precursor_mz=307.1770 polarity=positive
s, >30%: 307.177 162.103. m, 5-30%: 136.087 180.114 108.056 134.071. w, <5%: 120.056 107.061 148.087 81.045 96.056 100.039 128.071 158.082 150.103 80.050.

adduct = [M+H]+
neutral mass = 306.1692
formula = C15H22N4O3
fragments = 180.114 C9H14N3O+; 162.103 C9H12N3+; 136.087 C7H10N3+
smiles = CCN(CC1CN(C2CCOC2=O)CCO1)c1cccnn1
instrument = Bruker timsTOF Pro 2
collision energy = 20/40/60 eV combined
ccs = 166.5
